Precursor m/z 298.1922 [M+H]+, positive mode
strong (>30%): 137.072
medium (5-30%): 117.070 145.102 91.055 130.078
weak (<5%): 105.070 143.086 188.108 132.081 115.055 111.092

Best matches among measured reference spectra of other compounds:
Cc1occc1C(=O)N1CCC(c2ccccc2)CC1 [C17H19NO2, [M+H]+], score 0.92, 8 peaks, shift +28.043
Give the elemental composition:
C18H23N3O
Q: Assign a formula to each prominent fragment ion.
145.102 C11H13+, 137.072 C7H9N2O+, 130.078 C10H10+, 117.070 C9H9+, 91.055 C7H7+
Signature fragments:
91.055 = benzyl/tropylium
How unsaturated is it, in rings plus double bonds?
9
Translate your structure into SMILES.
CCC1c2ccccc2CCN1C(=O)c1c(C)nn(C)c1C
Instrument:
Bruker timsTOF Pro 2
Collision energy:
40 eV
Collision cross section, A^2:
170.4
